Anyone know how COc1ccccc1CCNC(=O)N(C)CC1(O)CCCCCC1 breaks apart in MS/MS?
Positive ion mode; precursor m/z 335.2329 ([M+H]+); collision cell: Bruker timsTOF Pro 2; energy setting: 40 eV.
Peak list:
140.1439 : 100% C9H18N+ | 109.1015 : 98% C8H13+ | 135.0809 : 72% C9H11O+ | 67.0542 : 41% C5H7+ | 107.0853 : 25% C8H11+ | 105.0700 : 14% C8H9+ | 81.0700 : 14% C6H9+ | 79.0541 : 13% C6H7+ | 166.1233 : 11% C10H16NO+ | 178.0867 : 6% C10H12NO2+ | 77.0380 : 3% C6H5+ | 91.0540 : 3% C7H7+ | 65.0391 : 2% C5H5+ | 150.0930 : 2% C9H12NO+
Collision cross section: 182.0
